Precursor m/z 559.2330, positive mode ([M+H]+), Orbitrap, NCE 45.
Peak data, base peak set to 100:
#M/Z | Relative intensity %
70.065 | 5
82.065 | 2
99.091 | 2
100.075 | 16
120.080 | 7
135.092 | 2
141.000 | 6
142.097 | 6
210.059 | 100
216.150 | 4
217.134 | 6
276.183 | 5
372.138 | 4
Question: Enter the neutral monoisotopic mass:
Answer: 558.2261
Question: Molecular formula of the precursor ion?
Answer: C26H35N6O6S+
Question: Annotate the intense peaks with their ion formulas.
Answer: 276.183 C14H22N5O+; 217.134 C13H17N2O+; 210.059 C10H12NO2S+; 142.097 C6H12N3O+; 141.000 C6H5O2S+; 120.080 C8H10N+; 100.075 C5H10NO+; 70.065 C4H8N+
Question: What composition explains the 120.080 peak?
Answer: C8H10N+
Question: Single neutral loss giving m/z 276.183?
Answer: C12H13NO5S
Question: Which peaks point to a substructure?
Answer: 120.080 = phenylalanine immonium; 70.065 = pyrrolinium (proline/pyrrolidine immonium)
Question: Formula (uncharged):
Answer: C26H34N6O6S
Question: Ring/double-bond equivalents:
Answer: 13
Question: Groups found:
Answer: carboxylic acid; amide; sulfonamide; guanidine; benzene ring; pyrrolidine
Question: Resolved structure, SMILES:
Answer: NC(N)=NCCCCC(=O)Nc1ccc(CC(NC(=O)C2CCCN2S(=O)(=O)c2ccccc2)C(=O)O)cc1
